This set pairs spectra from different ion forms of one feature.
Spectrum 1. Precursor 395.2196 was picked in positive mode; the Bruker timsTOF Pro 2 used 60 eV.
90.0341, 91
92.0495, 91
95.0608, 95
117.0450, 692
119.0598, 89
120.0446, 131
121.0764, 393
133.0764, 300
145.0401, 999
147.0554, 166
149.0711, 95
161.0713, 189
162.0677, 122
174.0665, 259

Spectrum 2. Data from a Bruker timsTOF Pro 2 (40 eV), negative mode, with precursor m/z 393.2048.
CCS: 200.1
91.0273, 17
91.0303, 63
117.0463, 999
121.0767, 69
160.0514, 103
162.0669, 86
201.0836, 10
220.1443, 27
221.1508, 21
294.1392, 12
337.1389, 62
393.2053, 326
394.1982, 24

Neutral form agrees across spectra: 394.2123 from 395.2196 as [M+H]+; 394.2121 from 393.2048 as [M-H]-.
Neutral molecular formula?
C21H26N6O2
Identify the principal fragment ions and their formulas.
from the [M-H]- precursor, 162.0669 C8H8N3O-, 160.0514 C8H6N3O-, 121.0767 C7H9N2-, 117.0463 C7H5N2-, 91.0303 C5H3N2-
Give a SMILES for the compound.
C(C)(C)(C)N1C(=O)CC(CNC(=O)c2ccn3cncc3c2)C1c1cnn(C)c1
